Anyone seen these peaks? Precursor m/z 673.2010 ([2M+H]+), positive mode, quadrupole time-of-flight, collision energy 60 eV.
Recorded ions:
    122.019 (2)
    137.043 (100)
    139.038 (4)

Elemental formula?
C16H20N2O2S2
Predicted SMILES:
CNS(=O)(=O)c1cccc(CNCc2ccc(SC)cc2)c1
